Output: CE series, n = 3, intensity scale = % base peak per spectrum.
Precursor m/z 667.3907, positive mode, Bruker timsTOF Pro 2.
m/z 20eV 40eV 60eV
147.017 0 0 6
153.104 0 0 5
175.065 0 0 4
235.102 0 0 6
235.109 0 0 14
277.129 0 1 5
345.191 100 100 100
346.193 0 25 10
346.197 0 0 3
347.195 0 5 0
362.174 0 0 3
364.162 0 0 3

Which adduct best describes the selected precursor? [2M+Na]+. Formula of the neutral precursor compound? C16H26N4O3. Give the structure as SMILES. N(CC1CN(C)CCO1)C(=O)CCc1nc(C2CCCC2)no1.
